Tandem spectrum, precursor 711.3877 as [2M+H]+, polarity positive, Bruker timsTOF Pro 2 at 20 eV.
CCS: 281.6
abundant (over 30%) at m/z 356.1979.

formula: C20H25N3O3
fragments: 356.1979 C20H26N3O3+
